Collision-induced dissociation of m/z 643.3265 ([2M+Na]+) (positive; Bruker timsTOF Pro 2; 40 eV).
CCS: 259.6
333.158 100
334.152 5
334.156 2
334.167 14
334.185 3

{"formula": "C19H22N2O2"}
